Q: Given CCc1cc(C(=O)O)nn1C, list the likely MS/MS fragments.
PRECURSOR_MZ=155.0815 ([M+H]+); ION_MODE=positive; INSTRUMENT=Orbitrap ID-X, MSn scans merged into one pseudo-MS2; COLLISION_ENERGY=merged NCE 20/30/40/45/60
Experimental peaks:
**INTENSE, over 30%** 137.0709 [C7H9N2O+],155.0814 [C7H11N2O2+]
**MODERATE, 5 to 30%** 42.0338,54.0337,81.0445 [C4H5N2+],95.0239 [C4H3N2O+],109.0760 [C6H9N2+],122.0475 [C6H6N2O+]
**FAINT, up to 5%** 68.0493,94.0524 [C5H6N2+],113.0344 [C4H5N2O2+],140.0580 [C6H8N2O2+]
